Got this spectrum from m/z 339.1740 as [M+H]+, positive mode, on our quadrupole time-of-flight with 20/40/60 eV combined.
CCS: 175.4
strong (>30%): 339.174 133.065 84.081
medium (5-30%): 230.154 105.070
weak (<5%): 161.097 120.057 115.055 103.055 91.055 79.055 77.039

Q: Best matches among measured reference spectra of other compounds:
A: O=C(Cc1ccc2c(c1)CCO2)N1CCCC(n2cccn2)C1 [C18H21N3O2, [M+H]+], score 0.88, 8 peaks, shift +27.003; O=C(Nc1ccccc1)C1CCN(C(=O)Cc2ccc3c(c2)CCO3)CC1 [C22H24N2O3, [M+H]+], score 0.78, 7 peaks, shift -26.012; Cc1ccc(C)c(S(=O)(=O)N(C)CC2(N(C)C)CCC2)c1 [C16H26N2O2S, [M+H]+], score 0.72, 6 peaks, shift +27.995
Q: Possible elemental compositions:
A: C17H26N2O3S (+0.9 ppm), C25H22O (-1.0 ppm), C13H25F2N4O2P (-4.7 ppm), C14H30N2O3S2 (-9.1 ppm); 42 CHNOPSFCl formulas within 10 ppm
Q: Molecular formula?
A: C17H26N2O3S
Q: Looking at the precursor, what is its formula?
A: C17H27N2O3S+
Q: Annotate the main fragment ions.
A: 230.154 C15H20NO+; 133.065 C9H9O+; 84.081 C5H10N+
Q: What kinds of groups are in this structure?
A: tertiary amine, sulfonamide, benzene ring, pyrrolidine
Q: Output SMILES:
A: CCNS(=O)(=O)C1CCN(CCCc2ccc3c(c2)CCO3)C1
